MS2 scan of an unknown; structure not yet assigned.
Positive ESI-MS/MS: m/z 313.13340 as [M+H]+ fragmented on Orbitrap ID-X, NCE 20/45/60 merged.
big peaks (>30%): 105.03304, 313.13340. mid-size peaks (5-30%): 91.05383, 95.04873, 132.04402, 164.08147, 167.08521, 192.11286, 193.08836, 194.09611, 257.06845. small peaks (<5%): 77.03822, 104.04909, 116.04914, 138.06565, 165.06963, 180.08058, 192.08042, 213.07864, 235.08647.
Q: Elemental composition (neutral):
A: C21H16N2O
Q: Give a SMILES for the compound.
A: O=c1n(-c2ccccc2)cc(-c2ccccc2)n1-c1ccccc1
